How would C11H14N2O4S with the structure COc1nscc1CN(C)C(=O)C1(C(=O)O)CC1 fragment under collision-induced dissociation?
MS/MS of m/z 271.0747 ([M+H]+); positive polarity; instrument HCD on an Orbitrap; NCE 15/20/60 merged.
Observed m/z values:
44.9792(12%) 70.9947(11%) 72.0025(3%) 73.0103(14%) 98.0056(4%) 98.9896(12%) 101.0052(10%) 128.0160(100%)
